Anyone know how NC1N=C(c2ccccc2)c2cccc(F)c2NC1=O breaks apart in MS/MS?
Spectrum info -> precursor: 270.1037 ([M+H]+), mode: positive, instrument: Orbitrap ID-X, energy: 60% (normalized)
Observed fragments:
122.040	22
147.035	78
169.065	37
178.065	69
196.076	53
225.083	999
